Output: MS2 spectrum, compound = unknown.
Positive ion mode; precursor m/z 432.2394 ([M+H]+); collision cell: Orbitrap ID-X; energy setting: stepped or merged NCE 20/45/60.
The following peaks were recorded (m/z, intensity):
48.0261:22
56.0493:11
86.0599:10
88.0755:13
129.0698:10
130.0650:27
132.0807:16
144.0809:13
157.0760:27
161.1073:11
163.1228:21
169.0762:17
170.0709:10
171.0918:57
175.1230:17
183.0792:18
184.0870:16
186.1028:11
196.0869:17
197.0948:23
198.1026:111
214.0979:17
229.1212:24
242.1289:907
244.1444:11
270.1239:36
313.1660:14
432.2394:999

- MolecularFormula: C25H29N5O2
- Write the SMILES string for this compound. O=C(Cn1cc(-c2ccccc2)c(N2CCOCC2)n1)N1CCN(c2ccccc2)CC1
